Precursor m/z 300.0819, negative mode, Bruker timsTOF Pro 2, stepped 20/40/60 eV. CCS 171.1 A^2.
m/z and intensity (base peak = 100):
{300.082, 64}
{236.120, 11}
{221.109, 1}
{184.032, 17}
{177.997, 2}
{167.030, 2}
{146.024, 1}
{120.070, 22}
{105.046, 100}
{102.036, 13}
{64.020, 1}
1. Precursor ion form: [M-H]-
2. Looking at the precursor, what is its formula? C15H14N3O2S-
3. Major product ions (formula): 120.070 C7H8N2-; 105.046 C6H5N2-; 102.036 C7H4N-
4. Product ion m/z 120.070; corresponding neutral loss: C8H6NO2S
5. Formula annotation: C15H15N3O2S
6. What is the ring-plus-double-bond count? 10
7. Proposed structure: Cc1cc(C)nc(NS(=O)(=O)Cc2ccc(C#N)cc2)c1
